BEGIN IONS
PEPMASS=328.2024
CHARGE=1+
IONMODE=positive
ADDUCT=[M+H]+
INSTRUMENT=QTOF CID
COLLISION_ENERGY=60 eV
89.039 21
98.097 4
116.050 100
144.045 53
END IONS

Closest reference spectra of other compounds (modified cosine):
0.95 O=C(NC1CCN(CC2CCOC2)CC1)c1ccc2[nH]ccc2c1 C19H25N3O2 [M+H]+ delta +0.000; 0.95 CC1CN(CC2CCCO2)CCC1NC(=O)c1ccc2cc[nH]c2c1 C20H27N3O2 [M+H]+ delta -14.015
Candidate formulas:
C12H25N9S (-0.7 ppm), C19H25N3O2 (+1.4 ppm), C17H30NO3P (-3.7 ppm), C12H30FN5S2 (+7.5 ppm); 27 CHNOPSFCl formulas within 10 ppm
From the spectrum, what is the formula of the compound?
C19H25N3O2
Structural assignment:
c1c(C(=O)NC2CCN(CC3CCOC3)CC2)cc2ccccn12
